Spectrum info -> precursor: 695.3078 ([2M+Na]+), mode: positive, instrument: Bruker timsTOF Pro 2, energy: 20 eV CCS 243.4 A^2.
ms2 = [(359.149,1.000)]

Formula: C19H20N4O2
